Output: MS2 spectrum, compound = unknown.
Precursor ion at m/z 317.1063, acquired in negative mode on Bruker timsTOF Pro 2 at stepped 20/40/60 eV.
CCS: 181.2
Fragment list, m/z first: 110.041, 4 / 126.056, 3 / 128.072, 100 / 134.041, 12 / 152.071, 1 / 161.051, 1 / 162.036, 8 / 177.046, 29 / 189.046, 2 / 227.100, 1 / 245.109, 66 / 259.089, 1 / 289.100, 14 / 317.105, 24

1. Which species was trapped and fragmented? [M-H]-
2. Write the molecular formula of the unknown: C15H15FN4O3
3. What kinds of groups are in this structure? carboxylic acid; amide; benzene ring; pyrrolidine; aryl fluoride
4. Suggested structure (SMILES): CC1(C(=O)O)CCN(C(=O)c2cn(-c3ccc(F)cc3)nn2)C1
